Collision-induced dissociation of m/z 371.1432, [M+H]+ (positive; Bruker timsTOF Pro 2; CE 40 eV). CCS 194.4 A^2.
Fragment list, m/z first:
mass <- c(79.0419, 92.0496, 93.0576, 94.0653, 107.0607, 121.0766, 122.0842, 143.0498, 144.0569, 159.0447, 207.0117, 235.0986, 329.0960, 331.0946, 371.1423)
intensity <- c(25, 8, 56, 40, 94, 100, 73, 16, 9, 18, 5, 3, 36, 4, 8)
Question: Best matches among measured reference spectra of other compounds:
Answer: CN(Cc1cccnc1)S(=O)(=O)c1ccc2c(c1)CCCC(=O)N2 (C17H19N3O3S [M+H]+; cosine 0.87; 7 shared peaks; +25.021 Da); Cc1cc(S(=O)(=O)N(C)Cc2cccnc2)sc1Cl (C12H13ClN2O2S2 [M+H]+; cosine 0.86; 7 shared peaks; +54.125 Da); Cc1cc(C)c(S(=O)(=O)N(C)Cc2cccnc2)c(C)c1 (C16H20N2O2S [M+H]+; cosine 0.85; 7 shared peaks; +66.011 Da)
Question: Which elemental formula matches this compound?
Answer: C20H22N2O3S
Question: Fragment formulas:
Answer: 329.0960 C17H17N2O3S+; 143.0498 C10H7O+; 122.0842 C7H10N2+; 121.0766 C7H9N2+; 107.0607 C6H7N2+; 94.0653 C6H8N+; 93.0576 C6H7N+; 79.0419 C5H5N+
Question: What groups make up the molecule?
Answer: sulfonamide; benzene ring; pyridine
Question: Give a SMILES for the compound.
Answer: C(c1cccnc1)N(C)S(=O)(=O)c1ccc(OC(C)C)c2ccccc12
